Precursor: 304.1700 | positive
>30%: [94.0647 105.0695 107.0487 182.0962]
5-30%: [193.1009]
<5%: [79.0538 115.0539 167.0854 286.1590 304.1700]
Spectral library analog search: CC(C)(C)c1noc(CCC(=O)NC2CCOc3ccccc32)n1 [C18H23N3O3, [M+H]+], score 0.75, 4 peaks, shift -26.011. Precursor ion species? [M+H]+. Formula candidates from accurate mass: C13H23ClFN5 (+0.4 ppm), C21H21NO (+1.3 ppm), C13H22F5NO (+1.9 ppm), C13H25N3O3S (+3.5 ppm); 10 CHNOPSFCl formulas within 5 ppm. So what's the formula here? C21H21NO. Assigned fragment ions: 107.0487 C7H7O+, 105.0695 C8H9+, 94.0647 C6H8N+. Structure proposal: OC(CC(Nc1ccccc1)c1ccccc1)c1ccccc1. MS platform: Orbitrap ID-X. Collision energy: NCE 20.
